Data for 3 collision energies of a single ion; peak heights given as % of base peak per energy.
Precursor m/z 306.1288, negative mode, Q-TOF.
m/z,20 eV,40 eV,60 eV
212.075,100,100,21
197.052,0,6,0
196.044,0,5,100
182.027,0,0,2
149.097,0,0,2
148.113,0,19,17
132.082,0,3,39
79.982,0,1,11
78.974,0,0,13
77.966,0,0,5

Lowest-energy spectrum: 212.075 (C10H14NO2S-) on top. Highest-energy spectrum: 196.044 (C9H10NO2S-) on top.
Precursor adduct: [M-H]-
Proposed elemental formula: C15H21N3O2S
In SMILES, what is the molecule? CC(NS(=O)(=O)c1ccc(C(C)(C)C)cc1)c1ncc[nH]1
